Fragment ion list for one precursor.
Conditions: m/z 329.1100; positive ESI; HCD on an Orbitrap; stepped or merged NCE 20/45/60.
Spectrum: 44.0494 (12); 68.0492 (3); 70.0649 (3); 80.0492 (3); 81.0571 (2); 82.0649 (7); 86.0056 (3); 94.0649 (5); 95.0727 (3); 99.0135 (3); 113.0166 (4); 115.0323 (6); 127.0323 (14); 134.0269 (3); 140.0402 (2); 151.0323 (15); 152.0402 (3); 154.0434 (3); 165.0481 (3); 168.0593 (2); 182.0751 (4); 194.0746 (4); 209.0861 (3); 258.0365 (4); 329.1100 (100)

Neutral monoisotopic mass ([M+H]+): 329.1100 - 1.0073 = 328.1027 Da
Accurate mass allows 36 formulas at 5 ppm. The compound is C13H20N4O2S2 (-0.1 ppm, 6 rings plus double bonds).
Product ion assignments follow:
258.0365 C9H12N3O2S2+, loss of pyrrolidine (C4H9N)
194.0746 C9H12N3S+, loss of C4H9NO2S
151.0323 C7H7N2S+, loss of C6H14N2O2S
127.0323 C5H7N2S+, loss of C8H14N2O2S
115.0323 C4H7N2S+, loss of C9H14N2O2S
113.0166 C4H5N2S+, loss of C9H16N2O2S
94.0649 C6H8N+, loss of C7H13N3O2S2
82.0649 C5H8N+, loss of C8H13N3O2S2
44.0494 C2H6N+, loss of C11H15N3O2S2
Substructures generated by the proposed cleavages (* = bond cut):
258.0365 *S(=O)(=O)N1CC2CN(c3nccs3)CC2C1
194.0746 *N1CC2CN(c3nccs3)CC2C1
151.0323 *C1CN(c2nccs2)CC1*
127.0323 *CN(C*)c1nccs1
The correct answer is 2-[5-(pyrrolidine-1-sulfonyl)-octahydropyrrolo[3,4-c]pyrrol-2-yl]-1,3-thiazole, C13H20N4O2S2, SMILES N1(S(=O)(=O)N2CCCC2)CC2CN(c3nccs3)CC2C1.
